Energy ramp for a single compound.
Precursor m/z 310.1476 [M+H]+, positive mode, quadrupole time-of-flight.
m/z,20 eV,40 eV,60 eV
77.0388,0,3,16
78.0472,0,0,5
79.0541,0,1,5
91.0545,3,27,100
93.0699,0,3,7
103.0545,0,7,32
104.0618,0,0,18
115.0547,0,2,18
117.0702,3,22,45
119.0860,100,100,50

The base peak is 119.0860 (C9H11+) when the collision energy is low and 91.0545 (C7H7+) when it is high.
{"fragments": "119.0860 C9H11+, 117.0702 C9H9+, 115.0547 C9H7+, 104.0618 C8H8+, 103.0545 C8H7+, 91.0545 C7H7+, 77.0388 C6H5+", "formula": "C16H23NO3S", "smiles": "CCc1ccccc1CNC(=O)CS(=O)(=O)C1CCCC1"}
